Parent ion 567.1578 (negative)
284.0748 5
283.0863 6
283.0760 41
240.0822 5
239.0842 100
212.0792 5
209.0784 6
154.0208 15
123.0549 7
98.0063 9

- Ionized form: [2M-H]-
- Monoisotopic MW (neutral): 284.0831
- Formula: C12H16N2O4S
- Identify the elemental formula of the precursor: C24H31N4O8S2-
- Major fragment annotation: 283.0760 C12H15N2O4S-; 154.0208 C6H6N2OS-; 98.0063 C4H4NS-
- Translate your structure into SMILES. Cc1ncsc1C(=O)N(CC(=O)O)C1CCOCC1
- Instrument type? Bruker timsTOF Pro 2
- Which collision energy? 40 eV
- CCS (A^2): 230.8
